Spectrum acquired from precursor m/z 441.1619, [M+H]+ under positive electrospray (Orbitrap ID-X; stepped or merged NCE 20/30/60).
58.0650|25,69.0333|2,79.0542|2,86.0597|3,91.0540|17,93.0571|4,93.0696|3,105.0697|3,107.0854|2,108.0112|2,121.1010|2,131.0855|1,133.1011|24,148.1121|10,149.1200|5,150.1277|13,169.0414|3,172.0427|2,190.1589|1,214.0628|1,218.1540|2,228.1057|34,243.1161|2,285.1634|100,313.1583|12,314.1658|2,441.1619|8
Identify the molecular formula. C21H29ClN2O4S
Formula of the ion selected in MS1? C21H30ClN2O4S+
Determine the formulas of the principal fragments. 313.1583 C15H25N2O3S+, 285.1634 C14H25N2O2S+, 228.1057 C11H18NO2S+, 150.1277 C10H16N+, 149.1200 C10H15N+, 148.1121 C10H14N+, 133.1011 C10H13+, 58.0650 C3H8N+
Which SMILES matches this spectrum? CC(C)(Oc1ccc(Cl)cc1)C(=O)NC1C2CC3CC1CC(NS(C)(=O)=O)(C3)C2
